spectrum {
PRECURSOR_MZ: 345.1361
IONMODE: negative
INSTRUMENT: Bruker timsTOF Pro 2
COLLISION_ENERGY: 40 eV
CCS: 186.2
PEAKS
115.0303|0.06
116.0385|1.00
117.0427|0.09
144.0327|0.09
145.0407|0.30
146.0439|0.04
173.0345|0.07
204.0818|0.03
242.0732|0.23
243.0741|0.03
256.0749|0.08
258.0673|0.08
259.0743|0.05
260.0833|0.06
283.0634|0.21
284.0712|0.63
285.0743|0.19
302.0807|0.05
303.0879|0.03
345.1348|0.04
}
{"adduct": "[M-H]-", "formula": "C20H18N4O2", "smiles": "CC(C)N(Cc1ccc(C#N)cc1)C(=O)c1n[nH]c2ccccc2c1=O"}
